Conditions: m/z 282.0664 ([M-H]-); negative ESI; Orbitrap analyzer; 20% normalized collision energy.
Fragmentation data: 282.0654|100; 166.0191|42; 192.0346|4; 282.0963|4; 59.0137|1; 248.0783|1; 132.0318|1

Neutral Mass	283.0739
Fragments	192.0346 C7H6N5S-; 166.0191 C5H4N5S-
Formula	C10H13N5O3S
Rdbe	7
Groups	alcohol, thiol, imidazole, pyrimidine
Smiles	Nc1nc(S)c2ncn(C3CC(O)C(CO)O3)c2n1
